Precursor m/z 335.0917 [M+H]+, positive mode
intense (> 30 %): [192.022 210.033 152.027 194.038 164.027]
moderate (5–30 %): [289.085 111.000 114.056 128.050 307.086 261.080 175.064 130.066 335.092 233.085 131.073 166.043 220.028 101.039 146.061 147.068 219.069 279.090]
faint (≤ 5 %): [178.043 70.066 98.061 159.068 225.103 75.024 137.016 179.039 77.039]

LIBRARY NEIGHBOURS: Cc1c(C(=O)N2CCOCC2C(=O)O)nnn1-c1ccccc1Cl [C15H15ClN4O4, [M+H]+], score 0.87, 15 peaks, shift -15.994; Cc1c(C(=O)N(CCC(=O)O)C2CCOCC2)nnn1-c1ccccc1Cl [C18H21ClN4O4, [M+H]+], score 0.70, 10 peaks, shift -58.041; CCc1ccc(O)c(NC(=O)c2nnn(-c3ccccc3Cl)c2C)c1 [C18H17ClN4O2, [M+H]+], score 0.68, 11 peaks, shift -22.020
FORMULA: C15H15ClN4O3
FRAGMENTS: 289.085 C14H14ClN4O+; 220.028 C10H7ClN3O+; 114.056 C5H8NO2+; 111.000 C6H4Cl+; 70.066 C4H8N+
NEUTRAL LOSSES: CH2O2 (formic acid (or H2O + CO)) to 289.085
DIAGNOSTIC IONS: 77.039 = phenyl, 70.066 = pyrrolinium (proline/pyrrolidine immonium)
GROUPS: carboxylic acid; amide; benzene ring; pyrrolidine; aryl chloride
SMILES: Cc1c(C(=O)N2CCCC2C(=O)O)nnn1-c1ccccc1Cl
NAME: 1-[1-(2-chlorophenyl)-5-methyl-1H-1,2,3-triazole-4-carbonyl]pyrrolidine-2-carboxylic acid
INSTRUMENT: Bruker timsTOF Pro 2
COLLISION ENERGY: 20/40/60 eV combined
CCS: 173.4
